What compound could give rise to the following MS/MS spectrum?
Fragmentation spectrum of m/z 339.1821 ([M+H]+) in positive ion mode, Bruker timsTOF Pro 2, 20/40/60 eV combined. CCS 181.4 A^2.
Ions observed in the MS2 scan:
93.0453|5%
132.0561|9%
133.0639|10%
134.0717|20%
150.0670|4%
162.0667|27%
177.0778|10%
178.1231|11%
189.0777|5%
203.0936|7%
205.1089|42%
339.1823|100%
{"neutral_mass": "338.1743", "fragments": "205.1089 C10H13N4O+; 178.1231 C11H16NO+; 162.0667 C8H8N3O+; 134.0717 C7H8N3+; 133.0639 C9H9O+", "formula": "C19H22N4O2", "groups": "amide; methoxy; benzene ring; pyridine; imidazole", "smiles": "CCN(C(=O)c1cnc2[nH]c(C)nc2c1)C(C)c1cccc(OC)c1", "name": "N-ethyl-N-[1-(3-methoxyphenyl)ethyl]-2-methyl-3H-imidazo[4,5-b]pyridine-6-carboxamide"}
